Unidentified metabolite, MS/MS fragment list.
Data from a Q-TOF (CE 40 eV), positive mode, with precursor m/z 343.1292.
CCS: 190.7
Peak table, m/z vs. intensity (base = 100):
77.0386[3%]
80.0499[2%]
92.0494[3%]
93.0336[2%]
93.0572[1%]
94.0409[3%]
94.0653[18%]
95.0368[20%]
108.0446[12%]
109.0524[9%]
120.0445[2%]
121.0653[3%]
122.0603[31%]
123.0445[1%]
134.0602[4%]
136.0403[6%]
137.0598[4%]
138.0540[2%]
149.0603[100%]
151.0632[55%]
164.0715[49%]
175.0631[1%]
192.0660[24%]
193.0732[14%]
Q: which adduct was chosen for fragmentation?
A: [M+H]+
Q: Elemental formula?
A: C18H18N2O5
Q: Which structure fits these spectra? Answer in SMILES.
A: CC(=O)Nc1ccc(OCC(=O)Nc2ccc3c(c2)OCCO3)cc1
